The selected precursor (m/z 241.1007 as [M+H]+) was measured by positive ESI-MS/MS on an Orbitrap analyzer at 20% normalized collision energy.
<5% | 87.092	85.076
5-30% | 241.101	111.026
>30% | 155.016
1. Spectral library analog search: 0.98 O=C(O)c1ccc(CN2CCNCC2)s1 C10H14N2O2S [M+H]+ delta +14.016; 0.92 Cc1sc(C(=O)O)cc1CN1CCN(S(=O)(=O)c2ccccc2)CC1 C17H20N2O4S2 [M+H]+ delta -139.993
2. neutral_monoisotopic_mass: 240.0932
3. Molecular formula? C11H16N2O2S
4. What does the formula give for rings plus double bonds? 5
5. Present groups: carboxylic acid; secondary amine; tertiary amine; piperazine; thiophene
6. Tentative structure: Cc1cc(C(=O)O)sc1CN1CCNCC1
